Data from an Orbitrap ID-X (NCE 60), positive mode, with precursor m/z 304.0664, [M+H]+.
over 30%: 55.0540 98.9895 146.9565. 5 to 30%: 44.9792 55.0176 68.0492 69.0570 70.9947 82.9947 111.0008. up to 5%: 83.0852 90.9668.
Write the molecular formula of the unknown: C12H17NO4S2. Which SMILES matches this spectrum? CC(C)C1(C(=O)O)CCN(S(=O)(=O)c2cccs2)C1.
